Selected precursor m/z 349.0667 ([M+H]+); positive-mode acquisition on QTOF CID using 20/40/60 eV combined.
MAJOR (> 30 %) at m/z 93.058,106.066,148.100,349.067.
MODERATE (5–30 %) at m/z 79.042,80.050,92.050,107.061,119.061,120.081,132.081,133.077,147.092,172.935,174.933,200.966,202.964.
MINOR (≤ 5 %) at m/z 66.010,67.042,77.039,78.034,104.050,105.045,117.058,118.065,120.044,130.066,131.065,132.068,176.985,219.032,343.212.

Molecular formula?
C15H17BrN4O
Output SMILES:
CCn1cc(Br)c(C(=O)N(Cc2ccncc2)C2CC2)n1
